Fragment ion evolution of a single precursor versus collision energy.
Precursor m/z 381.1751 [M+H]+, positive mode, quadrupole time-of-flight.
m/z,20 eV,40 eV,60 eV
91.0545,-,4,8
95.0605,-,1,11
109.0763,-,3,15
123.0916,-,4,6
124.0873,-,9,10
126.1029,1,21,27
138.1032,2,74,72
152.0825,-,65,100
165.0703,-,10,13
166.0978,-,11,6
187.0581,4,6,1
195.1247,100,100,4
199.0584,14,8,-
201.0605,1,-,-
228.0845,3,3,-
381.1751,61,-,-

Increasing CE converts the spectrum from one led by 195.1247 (C9H15N4O+) to one led by 152.0825 (C7H10N3O+).
Fragments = 199.0584 C13H11S+, 195.1247 C9H15N4O+, 166.0978 C8H12N3O+, 152.0825 C7H10N3O+, 138.1032 C7H12N3+, 126.1029 C6H12N3+, 109.0763 C6H9N2+, 95.0605 C5H7N2+
Formula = C21H24N4OS
Smiles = Cc1nn(C)c(C)c1NC(=O)CN1CCc2sccc2C1c1ccccc1
